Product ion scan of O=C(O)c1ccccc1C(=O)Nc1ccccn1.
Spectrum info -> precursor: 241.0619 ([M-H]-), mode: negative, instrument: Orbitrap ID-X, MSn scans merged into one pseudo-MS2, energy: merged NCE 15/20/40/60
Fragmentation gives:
MZ=41.9983|INT=115 <CNO->
MZ=93.0457|INT=77 <C5H5N2->
MZ=94.0297|INT=32
MZ=119.0250|INT=174 <C6H3N2O->
MZ=197.0719|INT=1000 <C12H9N2O->
MZ=241.0627|INT=20 <C13H9N2O3->
